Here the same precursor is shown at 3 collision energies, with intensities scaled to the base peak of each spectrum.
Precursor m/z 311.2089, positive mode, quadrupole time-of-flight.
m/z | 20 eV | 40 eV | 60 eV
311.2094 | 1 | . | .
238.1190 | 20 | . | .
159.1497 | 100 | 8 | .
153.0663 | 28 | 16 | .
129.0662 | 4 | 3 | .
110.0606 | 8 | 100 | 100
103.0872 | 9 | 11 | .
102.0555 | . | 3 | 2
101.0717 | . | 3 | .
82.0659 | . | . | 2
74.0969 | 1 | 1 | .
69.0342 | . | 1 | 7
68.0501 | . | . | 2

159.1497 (C8H19N2O+) rules the low-energy spectrum, and 110.0606 (C6H8NO+) rules the high-energy one.
Adduct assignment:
[M+H]+
Formula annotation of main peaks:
238.1190 C11H16N3O3+; 159.1497 C8H19N2O+; 153.0663 C7H9N2O2+; 110.0606 C6H8NO+; 103.0872 C4H11N2O+
Provide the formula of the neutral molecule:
C15H26N4O3
Suggested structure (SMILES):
Cc1nc(CNC(=O)N(CC)CC(=O)NC(C)(C)C)oc1C
